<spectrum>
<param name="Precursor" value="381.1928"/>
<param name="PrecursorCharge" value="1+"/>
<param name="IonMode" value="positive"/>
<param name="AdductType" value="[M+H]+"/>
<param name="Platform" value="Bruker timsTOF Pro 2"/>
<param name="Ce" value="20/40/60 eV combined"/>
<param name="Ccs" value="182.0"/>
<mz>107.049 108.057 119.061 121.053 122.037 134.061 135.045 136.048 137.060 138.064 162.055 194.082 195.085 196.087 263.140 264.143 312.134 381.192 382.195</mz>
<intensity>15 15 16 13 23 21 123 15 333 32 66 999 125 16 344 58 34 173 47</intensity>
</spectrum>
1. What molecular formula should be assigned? C21H24N4O3
2. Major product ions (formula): 263.140 C14H19N2O3+; 194.082 C10H12NO3+; 162.055 C9H8NO2+; 137.060 C8H9O2+; 135.045 C8H7O2+
3. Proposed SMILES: COc1ccc(CN2CCCC2c2nc3ccccc3[nH]2)cc1OCC(N)=O
4. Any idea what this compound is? 2-(5-{[2-(1H-1,3-benzodiazol-2-yl)pyrrolidin-1-yl]methyl}-2-methoxyphenoxy)acetamide
